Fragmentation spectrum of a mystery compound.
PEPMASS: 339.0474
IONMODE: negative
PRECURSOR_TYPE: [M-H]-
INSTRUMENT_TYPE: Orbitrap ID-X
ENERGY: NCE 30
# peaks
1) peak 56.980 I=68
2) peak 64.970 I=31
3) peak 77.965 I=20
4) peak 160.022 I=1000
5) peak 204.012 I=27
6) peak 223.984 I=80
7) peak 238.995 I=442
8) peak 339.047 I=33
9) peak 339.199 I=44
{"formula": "C14H16N2O4S2", "smiles": "CC(C)C(NS(=O)(=O)c1cnc(-c2ccccc2)s1)C(=O)O"}
